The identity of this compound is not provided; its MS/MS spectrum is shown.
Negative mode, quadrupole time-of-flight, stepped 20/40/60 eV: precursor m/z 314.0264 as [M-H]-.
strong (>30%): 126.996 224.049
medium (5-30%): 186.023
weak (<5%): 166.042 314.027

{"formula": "C13H14ClNO4S", "smiles": "O=C(COc1ccccc1Cl)NC1(C(=O)O)CCSC1"}
